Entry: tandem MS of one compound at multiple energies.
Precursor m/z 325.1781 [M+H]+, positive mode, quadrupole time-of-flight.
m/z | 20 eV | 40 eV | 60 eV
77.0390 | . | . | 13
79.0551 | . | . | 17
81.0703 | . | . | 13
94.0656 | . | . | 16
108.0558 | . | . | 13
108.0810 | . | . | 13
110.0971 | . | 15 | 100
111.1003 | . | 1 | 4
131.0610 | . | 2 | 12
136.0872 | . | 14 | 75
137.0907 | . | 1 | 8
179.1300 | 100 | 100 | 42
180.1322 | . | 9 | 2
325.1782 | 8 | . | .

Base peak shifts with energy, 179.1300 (C9H15N4+) first, then 110.0971 (C7H12N+) at the top of the ramp.
1. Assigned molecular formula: C17H20N6O
2. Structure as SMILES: c1ccc(-c2noc(CN3CCCC(Cn4cncn4)C3)n2)cc1
